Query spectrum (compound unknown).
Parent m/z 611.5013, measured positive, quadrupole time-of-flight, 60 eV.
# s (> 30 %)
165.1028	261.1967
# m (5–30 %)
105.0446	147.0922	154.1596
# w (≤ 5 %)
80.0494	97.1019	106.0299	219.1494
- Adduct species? [2M+H]+
- What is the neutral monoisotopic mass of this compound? 305.2467
- Which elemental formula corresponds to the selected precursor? C36H63N6O2+
- Which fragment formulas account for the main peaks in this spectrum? 261.1967 C16H25N2O+, 165.1028 C9H13N2O+, 154.1596 C10H20N+, 147.0922 C9H11N2+, 105.0446 C6H5N2+
- Propose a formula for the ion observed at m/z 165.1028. C9H13N2O+
- Proposed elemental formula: C18H31N3O
- What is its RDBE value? 5
- Annotated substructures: amide; tertiary amine
- What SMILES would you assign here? CCCN(CC1CCCCC1)C(=O)c1ccc(CN(C)C)[nH]1
- Chemical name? N-(cyclohexylmethyl)-5-[(dimethylamino)methyl]-N-propyl-1H-pyrrole-2-carboxamide
